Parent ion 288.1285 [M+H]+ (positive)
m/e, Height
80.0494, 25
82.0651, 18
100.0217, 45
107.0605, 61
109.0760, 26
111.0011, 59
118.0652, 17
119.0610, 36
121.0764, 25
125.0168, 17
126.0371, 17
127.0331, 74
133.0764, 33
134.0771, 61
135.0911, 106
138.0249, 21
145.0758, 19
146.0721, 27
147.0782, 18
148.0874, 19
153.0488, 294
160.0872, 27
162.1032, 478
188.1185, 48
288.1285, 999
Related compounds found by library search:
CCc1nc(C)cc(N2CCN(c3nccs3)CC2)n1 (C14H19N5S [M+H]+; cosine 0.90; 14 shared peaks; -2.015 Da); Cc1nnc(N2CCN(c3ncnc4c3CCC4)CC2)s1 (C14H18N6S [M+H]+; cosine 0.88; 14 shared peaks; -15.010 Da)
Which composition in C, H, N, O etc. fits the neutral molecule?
C14H17N5S
Which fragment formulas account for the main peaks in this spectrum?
162.1032 C9H12N3+; 153.0488 C7H9N2S+; 127.0331 C5H7N2S+
Suggested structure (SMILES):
C1CN(c2ncnc3c2CCC3)CCN1c1nccs1
Instrument:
Bruker timsTOF Pro 2
Which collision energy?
20/40/60 eV combined
CCS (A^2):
166.7
